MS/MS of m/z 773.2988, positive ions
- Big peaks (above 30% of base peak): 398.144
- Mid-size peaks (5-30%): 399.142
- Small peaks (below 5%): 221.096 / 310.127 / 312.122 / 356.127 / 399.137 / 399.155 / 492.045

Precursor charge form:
[2M+Na]+
Mass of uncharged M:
375.1543
Neutral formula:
C17H21N5O5
Write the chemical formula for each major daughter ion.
310.127 C14H17N5NaO2+
Inferred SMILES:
CC(=O)N(CC(=O)O)CC1CN(C(=O)c2cnn3ccc(C)nc23)CCO1
Assigned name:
2-{N-[(4-{5-methylpyrazolo[1,5-a]pyrimidine-3-carbonyl}morpholin-2-yl)methyl]acetamido}acetic acid
Instrument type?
Bruker timsTOF Pro 2
Energy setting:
20/40/60 eV combined
Collision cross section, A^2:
260.3
